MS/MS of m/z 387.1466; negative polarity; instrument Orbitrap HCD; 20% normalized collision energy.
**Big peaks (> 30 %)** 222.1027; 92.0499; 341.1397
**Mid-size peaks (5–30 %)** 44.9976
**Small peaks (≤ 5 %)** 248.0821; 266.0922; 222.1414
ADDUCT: [M+HCOO]-
FORMULA: C21H18N4O
SMILES: Cc1ccn2cc(-c3cccc(NC(=O)Nc4ccccc4)c3)nc2c1
